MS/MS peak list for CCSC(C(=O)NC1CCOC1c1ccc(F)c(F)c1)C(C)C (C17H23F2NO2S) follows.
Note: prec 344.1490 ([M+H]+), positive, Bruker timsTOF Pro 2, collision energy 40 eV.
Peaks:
Large, > 30 %: 117.074. Medium, 5–30 %: 127.036; 153.052; 165.052; 170.078; 182.079; 200.089. Small, ≤ 5 %: 75.027; 89.043; 141.016; 145.045; 183.063.
